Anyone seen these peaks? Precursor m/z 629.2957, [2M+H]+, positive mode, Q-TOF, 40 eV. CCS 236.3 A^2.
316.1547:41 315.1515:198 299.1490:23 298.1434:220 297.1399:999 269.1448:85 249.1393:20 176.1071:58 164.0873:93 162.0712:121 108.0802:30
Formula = C18H19FN2O2
Fragments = 297.1399 C18H18FN2O+; 164.0873 C10H11FN+; 162.0712 C10H9FN+
Smiles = O=C1C(Nc2cccc(CO)c2)CCCN1c1ccccc1F
